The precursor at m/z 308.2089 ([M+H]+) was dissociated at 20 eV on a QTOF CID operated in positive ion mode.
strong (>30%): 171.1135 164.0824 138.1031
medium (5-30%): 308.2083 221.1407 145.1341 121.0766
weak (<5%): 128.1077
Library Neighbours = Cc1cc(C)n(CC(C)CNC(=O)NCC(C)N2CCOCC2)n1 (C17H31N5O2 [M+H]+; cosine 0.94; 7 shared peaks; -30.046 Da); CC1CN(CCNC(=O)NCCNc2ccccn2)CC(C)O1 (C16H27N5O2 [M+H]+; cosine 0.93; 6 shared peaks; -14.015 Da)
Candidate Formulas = C15H25N5O2 (+2.6 ppm), C15H33NOS2 (+4.1 ppm), C14H29NO6 (+7.0 ppm); 9 CHNOPSFCl formulas within 10 ppm
Formula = C15H25N5O2
Smiles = O=C(NCCNc1ccccn1)NCC(C)N1CCOCC1
